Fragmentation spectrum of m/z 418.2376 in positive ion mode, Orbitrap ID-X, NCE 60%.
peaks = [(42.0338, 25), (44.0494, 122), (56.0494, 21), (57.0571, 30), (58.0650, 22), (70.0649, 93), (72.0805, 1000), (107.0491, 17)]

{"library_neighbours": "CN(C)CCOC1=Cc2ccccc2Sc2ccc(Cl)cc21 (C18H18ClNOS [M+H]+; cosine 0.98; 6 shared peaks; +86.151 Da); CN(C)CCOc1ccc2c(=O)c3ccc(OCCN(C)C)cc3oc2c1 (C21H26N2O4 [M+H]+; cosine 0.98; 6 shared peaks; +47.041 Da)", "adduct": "[M+H]+", "candidate_formulas": "C27H31NO3 (-0.2 ppm), C19H33ClFN5O2 (-0.9 ppm), C22H31F4NO2 (+3.0 ppm), C16H33F2N3O7 (+4.0 ppm); 34 CHNOPSFCl formulas within 5 ppm", "formula": "C27H31NO3", "fragments": "72.0805 C4H10N+; 70.0649 C4H8N+; 44.0494 C2H6N+", "groups": "phenol, alcohol, tertiary amine, benzene ring", "smiles": "CN(C)CCOc1ccc(C(=C(CCCO)c2ccccc2)c2ccc(O)cc2)cc1"}
